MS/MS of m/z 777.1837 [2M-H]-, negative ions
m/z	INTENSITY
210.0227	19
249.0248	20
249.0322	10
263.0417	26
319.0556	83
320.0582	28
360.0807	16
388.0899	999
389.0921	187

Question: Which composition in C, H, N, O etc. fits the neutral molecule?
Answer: C17H16FN5O3S
Question: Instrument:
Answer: Bruker timsTOF Pro 2
Question: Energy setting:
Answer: 20/40/60 eV combined
Question: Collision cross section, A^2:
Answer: 263.1
